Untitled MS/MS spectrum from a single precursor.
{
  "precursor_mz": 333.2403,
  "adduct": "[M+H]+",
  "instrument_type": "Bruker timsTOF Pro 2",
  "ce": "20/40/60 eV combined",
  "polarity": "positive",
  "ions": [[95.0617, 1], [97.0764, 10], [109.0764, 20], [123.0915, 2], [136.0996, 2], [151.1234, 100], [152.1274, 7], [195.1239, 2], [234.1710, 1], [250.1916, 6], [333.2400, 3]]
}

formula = C17H28N6O
smiles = COC1CC(c2nncn2C)N(Cc2cn(C)nc2C(C)(C)C)C1
